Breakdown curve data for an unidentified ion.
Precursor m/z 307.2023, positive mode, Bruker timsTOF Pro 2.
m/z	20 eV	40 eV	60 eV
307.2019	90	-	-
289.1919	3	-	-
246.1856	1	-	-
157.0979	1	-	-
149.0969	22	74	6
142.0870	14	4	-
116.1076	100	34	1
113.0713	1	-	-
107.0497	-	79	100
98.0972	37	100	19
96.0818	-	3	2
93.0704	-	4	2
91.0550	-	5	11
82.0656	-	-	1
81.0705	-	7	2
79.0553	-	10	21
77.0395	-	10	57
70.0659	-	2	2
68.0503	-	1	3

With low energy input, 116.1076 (C6H14NO+) is the prominent product ion; with high energy input, 107.0497 (C7H7O+) is.
Question: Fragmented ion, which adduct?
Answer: [M+H]+
Question: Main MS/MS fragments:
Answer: 149.0969 C10H13O+; 142.0870 C7H12NO2+; 116.1076 C6H14NO+; 107.0497 C7H7O+; 98.0972 C6H12N+; 91.0550 C7H7+; 79.0553 C6H7+; 77.0395 C6H5+
Question: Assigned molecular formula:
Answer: C17H26N2O3
Question: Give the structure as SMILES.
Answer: CCCOc1cccc(CNC(=O)N2CCC(C(C)O)C2)c1
Question: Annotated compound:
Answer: 3-(1-hydroxyethyl)-N-[(3-propoxyphenyl)methyl]pyrrolidine-1-carboxamide
